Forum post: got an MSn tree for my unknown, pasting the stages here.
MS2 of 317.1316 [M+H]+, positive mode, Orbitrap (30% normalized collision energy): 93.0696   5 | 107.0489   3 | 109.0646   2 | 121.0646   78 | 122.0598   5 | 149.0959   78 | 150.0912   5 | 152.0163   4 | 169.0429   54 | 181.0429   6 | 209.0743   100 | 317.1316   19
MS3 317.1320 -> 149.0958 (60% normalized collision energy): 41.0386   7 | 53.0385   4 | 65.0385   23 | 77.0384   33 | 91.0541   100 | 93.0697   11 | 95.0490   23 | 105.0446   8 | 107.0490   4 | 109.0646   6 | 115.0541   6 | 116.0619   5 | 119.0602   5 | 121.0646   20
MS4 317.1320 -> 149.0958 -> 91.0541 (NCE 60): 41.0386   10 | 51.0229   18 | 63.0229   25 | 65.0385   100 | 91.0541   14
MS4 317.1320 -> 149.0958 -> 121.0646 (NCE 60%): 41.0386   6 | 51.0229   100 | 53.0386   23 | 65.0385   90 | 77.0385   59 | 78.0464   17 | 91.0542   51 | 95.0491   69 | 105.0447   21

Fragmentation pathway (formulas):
C17H21N2O2S+ -(C7H8N2OS)-> C10H13O+ -(C3H6O)-> C7H7+
C17H21N2O2S+ -(C7H8N2OS)-> C10H13O+ -(C2H4)-> C8H9O+
{"formula": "C17H20N2O2S", "smiles": "Cc1ccc(OCCCSc2nc(=O)c3c([nH]2)CCC3)cc1"}
